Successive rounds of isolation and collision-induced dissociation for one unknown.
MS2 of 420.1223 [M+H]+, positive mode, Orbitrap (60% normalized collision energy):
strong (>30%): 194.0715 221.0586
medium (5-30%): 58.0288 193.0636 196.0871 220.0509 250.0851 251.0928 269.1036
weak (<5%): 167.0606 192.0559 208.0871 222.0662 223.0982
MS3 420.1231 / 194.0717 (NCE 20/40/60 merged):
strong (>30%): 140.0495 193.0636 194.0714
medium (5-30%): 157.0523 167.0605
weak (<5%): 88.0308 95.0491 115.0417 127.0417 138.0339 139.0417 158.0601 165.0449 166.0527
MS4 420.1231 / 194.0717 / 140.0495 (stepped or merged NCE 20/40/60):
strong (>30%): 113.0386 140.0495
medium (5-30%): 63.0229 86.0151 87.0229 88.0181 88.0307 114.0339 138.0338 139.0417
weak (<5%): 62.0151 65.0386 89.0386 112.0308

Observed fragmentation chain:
C22H19ClN5O2+, minus C10H11ClN2O2 gives C12H8N3+, minus C2H2N2 gives C10H6N+
Q: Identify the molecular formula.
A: C22H18ClN5O2
Q: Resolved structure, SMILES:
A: CNC(=O)c1ccc(-c2cnc3cnc(C(=O)N(C)c4ccc(Cl)cc4)cn23)cc1
